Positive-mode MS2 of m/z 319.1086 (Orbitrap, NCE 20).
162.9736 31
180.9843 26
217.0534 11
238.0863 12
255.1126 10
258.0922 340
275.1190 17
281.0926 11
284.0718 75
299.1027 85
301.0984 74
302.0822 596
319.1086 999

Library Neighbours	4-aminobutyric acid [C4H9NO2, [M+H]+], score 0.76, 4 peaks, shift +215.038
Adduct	[M+H]+
Neutral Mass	318.1016
Formula	C16H15FN2O4
Fragments	302.0822 C16H13FNO4+; 301.0984 C16H14FN2O3+; 299.1027 C16H15N2O4+; 284.0718 C16H11FNO3+; 258.0922 C15H13FNO2+
Neutral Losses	H3N (ammonia) to 302.0822, H2O (water) to 301.0984, FH (hydrogen fluoride) to 299.1027
Class	Quinoline carboxylic acids
Smiles	CC1COc2c(C3(N)CC3)c(F)cc3c(=O)c(C(=O)O)cn1c23
Name	Pazufloxacin
